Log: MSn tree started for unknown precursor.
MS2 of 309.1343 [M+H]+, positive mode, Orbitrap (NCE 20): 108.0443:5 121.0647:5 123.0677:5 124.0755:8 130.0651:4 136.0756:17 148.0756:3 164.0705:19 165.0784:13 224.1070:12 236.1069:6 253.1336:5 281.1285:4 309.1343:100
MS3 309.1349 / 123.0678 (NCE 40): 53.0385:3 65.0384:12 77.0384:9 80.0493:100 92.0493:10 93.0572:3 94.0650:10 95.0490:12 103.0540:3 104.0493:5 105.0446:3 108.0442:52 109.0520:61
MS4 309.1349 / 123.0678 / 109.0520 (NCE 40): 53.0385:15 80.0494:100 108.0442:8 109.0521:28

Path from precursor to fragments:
C17H17N4O2+, minus C10H8N3O gives C7H9NO+, minus CH2 gives C6H7NO+
1. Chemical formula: C17H16N4O2
2. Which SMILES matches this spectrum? COc1ccccc1NC(=O)Cn1cc(-c2ccccc2)nn1
